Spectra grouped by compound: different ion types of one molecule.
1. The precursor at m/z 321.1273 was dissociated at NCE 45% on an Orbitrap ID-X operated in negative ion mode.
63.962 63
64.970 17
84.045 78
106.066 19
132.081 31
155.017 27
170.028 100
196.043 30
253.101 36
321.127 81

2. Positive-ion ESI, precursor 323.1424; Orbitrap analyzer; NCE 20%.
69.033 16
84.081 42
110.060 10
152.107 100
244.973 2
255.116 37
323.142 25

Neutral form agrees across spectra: 322.1346 from 321.1273 as [M-H]-; 322.1351 from 323.1424 as [M+H]+.
1. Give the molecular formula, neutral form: C16H22N2O3S
2. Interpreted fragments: from the [M-H]- precursor, 253.101 C12H17N2O2S-; 170.028 C7H8NO2S-; 132.081 C9H10N-; 84.045 C4H6NO-; 63.962 O2S-
3. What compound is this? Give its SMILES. Cc1ccccc1S(=O)(=O)NC1CCN(C(=O)C2CC2)CC1
